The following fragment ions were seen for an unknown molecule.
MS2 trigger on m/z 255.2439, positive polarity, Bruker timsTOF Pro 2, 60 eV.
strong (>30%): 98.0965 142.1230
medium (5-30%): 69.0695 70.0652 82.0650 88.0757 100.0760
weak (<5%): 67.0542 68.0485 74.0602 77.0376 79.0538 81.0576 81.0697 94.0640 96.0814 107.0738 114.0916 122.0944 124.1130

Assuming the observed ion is [M+H]+, M is 255.2439 - 1.0073 = 254.2366 Da.
Within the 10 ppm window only C15H30N2O is returned (error +3.2 ppm, RDBE 2).
Assigned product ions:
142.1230 C8H16NO+, loss of C7H15N
100.0760 C5H10NO+, loss of C10H21N
98.0965 C6H12N+, loss of C9H19NO
88.0757 C4H10NO+, loss of C11H21N
82.0650 C5H8N+, loss of C10H23NO
70.0652 C4H8N+, loss of C11H23NO
69.0695 C5H9+, loss of C10H22N2O
Annotated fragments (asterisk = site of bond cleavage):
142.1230 *CC1CCN(CCO)CC1
82.0650 *C1CCN(*)CC1
Pretty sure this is OCCN1CCC(CNC2CCCCCC2)CC1 - formula checks out as C15H30N2O.
